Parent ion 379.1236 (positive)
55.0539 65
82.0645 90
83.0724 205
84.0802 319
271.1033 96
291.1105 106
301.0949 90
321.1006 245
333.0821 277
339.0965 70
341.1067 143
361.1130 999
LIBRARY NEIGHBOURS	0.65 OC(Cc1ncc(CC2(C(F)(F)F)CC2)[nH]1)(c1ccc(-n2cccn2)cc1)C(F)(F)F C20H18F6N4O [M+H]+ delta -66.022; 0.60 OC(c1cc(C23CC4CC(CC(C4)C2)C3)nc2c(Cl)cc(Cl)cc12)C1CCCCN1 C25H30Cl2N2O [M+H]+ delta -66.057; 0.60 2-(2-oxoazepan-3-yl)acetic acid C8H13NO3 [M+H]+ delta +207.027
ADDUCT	[M+H]+
CANDIDATE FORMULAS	C17H16F6N2O (-0.9 ppm), C12H22F4N4OS2 (-2.1 ppm), C12H14F4N8O2 (-3.3 ppm); 67 CHNOPSFCl formulas within 5 ppm
FORMULA	C17H16F6N2O
DIAGNOSTIC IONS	84.0802 = tetrahydropyridinium (piperidine type)
RDBE	8
GROUPS	alcohol; secondary amine; benzene ring; pyridine; piperidine; trifluoromethyl
NAME	mefloquine
SMILES	OC(c1cc(C(F)(F)F)nc2c(C(F)(F)F)cccc12)C1CCCCN1
INSTRUMENT	Orbitrap ID-X
COLLISION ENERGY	NCE 45%
